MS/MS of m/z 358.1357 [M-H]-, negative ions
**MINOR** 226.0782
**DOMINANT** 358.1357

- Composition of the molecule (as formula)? C22H18FN3O
- For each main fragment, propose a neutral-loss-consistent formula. 226.0782 C13H9FN3-
- How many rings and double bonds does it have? 15
- Can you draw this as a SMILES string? O=C(CCc1ccccc1)Nc1c(-c2ccc(F)cc2)nc2ccccn12
- Which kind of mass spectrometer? Orbitrap ID-X
- Which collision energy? 20% (normalized)
